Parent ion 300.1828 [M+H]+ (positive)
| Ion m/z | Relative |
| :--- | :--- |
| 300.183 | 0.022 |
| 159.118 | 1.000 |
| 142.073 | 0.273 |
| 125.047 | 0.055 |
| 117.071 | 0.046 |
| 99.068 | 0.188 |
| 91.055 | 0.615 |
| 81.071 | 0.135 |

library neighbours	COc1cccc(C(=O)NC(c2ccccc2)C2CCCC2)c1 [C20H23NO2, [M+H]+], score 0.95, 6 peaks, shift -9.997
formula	C16H21N5O
fragments	159.118 C12H15+; 142.073 C4H8N5O+; 91.055 C7H7+
diagnostic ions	91.055 = benzyl/tropylium
smiles	Cn1ncnc1NC(=O)NC(c1ccccc1)C1CCCC1
instrument	Bruker timsTOF Pro 2
collision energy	20 eV
ccs	170.7
